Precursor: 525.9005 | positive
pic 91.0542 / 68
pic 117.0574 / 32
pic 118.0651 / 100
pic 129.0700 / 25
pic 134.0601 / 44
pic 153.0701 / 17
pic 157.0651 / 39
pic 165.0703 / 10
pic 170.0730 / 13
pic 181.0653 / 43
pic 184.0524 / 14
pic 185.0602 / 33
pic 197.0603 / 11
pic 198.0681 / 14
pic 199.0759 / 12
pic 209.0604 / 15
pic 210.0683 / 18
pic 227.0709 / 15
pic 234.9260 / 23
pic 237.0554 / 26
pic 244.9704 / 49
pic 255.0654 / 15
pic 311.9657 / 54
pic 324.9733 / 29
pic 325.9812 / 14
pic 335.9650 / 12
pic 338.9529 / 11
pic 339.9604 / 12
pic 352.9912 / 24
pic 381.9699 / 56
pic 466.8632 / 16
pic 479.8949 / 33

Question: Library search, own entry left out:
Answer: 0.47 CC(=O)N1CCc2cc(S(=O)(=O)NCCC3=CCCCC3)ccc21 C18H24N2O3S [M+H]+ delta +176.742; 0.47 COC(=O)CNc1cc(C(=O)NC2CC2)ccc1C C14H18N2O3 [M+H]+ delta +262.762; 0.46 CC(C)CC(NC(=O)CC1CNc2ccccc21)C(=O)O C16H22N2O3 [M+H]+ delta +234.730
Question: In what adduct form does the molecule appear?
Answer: [M+H]+
Question: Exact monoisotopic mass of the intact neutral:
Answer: 524.8934
Question: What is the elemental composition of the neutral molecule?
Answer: C15H13I2NO4
Question: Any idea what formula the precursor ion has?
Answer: C15H14I2NO4+
Question: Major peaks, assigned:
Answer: 381.9699 C15H11IO4+; 118.0651 C8H8N+; 91.0542 C7H7+
Question: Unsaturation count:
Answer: 9
Question: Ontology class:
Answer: Amino acids, peptides, and analogues
Question: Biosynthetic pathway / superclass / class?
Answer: Amino acids and Peptides > Small peptides
Question: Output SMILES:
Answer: NC(Cc1ccc(Oc2ccc(O)c(I)c2)c(I)c1)C(=O)O
Question: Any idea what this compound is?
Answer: 3,3'-Diiodo-L-thyronine
Question: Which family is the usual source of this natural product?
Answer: Hominidae
Question: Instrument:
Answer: Orbitrap ID-X
Question: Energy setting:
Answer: NCE 20/30/60 merged
